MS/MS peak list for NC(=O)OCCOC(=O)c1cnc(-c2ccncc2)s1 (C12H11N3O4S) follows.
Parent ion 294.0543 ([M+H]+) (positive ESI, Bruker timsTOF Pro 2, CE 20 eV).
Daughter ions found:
[294.054,5]
[209.020,6]
[207.023,100]
[88.039,14]
